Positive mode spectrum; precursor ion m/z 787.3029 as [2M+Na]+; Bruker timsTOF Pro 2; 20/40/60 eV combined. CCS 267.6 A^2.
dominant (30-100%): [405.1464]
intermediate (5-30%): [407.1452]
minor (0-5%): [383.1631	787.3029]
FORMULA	C18H26N2O5S
